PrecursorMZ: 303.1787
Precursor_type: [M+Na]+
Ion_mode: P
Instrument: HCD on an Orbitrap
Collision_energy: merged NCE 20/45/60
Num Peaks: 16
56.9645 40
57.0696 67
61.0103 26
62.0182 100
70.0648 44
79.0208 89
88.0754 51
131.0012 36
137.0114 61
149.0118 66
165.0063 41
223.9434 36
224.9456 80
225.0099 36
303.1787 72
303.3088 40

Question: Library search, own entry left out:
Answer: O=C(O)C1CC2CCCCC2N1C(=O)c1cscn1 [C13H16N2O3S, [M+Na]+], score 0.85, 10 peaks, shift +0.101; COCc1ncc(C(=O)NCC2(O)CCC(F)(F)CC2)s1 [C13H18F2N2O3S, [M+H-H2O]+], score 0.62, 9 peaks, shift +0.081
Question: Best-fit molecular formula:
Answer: C14H24N4O2
Question: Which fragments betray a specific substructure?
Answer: 57.0696 = butyl cation
Question: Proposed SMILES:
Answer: CC(NC(=O)Nc1ccn(C(C)C)n1)C1CCCCO1
